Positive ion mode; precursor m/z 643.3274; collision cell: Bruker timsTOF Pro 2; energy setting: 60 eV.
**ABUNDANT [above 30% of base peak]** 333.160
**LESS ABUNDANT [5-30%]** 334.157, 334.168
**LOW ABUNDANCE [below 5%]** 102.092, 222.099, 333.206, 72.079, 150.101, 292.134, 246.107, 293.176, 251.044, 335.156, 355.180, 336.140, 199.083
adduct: [2M+Na]+
formula: C16H23FN2O3
rdbe: 6
smiles: CCN(CCO)C(=O)c1ccc(NC(=O)CC(C)C)c(F)c1
